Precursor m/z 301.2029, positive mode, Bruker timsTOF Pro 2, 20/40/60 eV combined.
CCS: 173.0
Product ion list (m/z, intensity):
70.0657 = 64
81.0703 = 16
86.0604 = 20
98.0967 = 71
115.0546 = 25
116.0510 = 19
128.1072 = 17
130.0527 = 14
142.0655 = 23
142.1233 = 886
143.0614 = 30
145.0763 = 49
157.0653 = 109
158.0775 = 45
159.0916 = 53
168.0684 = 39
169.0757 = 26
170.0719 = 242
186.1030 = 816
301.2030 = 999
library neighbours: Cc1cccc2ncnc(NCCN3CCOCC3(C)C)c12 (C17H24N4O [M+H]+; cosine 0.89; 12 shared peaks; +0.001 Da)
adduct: [M+H]+
neutral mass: 300.1950
candidate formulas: C14H25FN4O2 (-1.8 ppm), C17H24N4O (+2.0 ppm), C15H29N2O2P (-3.5 ppm), C11H26F2N4O3 (-5.6 ppm), C14H28N4OS (-9.2 ppm); 11 CHNOPSFCl formulas within 10 ppm
formula: C17H24N4O
groups: tertiary amine, benzene ring, morpholine, pyrimidine
smiles: Cc1cccc2ncnc(NCCN3CCOC(C)(C)C3)c12
